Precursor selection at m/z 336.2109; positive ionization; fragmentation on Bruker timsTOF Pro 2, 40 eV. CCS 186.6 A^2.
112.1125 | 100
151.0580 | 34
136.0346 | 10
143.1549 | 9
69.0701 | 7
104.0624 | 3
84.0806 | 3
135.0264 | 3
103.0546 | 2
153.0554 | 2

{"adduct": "[M+H]+", "formula": "C18H29N3OS", "smiles": "CSc1ccc(C(C)NC(=O)N(C)C2CCN(C)CC2C)cc1"}
